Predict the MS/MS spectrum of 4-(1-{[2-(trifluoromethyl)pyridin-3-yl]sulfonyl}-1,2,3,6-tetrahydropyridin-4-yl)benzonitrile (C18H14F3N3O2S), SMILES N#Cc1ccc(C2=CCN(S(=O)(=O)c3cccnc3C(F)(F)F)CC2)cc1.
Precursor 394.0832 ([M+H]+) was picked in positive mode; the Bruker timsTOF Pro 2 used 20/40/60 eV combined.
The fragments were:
strong (>30%): 183.092
medium (5-30%): 128.031 148.037 211.999 147.029 394.084 101.020 116.050
weak (<5%): 164.032 136.039 168.069 140.050 181.076 219.004 156.081 239.010
